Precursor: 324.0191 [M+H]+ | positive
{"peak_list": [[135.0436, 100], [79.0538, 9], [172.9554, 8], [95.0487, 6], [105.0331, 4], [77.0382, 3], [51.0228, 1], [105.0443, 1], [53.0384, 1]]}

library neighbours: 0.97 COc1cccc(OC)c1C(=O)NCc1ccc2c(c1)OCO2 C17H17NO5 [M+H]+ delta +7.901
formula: C15H11Cl2NO3
diagnostic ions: 135.0436 = methylenedioxybenzyl or methoxybenzoyl, 105.0331 = benzoyl, 77.0382 = phenyl
smiles: O=C(NCc1ccc2c(c1)OCO2)c1c(Cl)cccc1Cl
name: Alda-1
instrument: Orbitrap ID-X
collision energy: NCE 60%
